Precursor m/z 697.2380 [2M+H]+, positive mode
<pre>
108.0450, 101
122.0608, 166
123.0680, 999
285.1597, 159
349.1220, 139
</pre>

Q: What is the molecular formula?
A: C17H20N2O4S
Q: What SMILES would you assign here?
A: COc1ccc(NS(=O)(=O)c2c(C)cc(NC(C)=O)cc2C)cc1
Q: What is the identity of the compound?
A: N-{4-[(4-methoxyphenyl)sulfamoyl]-3,5-dimethylphenyl}acetamide
Q: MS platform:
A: Bruker timsTOF Pro 2
Q: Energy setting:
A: stepped 20/40/60 eV
Q: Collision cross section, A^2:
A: 256.4
